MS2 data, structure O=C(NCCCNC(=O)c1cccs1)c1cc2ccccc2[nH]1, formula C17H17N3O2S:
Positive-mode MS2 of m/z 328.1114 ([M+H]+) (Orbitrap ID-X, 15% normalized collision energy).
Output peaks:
211.0537 -- 100;
185.0744 -- 62;
328.1116 -- 39;
110.9899 -- 39;
167.0638 -- 16;
168.0479 -- 16;
144.0444 -- 15;
201.1024 -- 7;
200.1184 -- 5;
118.0651 -- 5
